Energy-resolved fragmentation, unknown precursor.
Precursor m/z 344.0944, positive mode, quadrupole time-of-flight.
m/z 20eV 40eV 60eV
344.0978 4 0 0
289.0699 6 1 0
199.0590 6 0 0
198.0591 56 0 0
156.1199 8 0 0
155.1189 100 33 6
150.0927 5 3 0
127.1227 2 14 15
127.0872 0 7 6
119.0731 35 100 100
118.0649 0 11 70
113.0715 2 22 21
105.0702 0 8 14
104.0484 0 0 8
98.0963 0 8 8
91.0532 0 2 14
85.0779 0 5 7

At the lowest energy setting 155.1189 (C8H15N2O+) is the base peak; at the highest, 119.0731 (C8H9N+) is.
1. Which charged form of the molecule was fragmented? [M+H]+
2. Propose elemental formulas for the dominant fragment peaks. 155.1189 C8H15N2O+; 127.1227 C7H15N2+; 119.0731 C8H9N+; 118.0649 C8H8N+; 113.0715 C5H9N2O+
3. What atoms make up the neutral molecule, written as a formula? C15H19Cl2N3O2
4. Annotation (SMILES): CCCN(CC(=O)Nc1cc(Cl)ccc1Cl)C1CCNC1=O
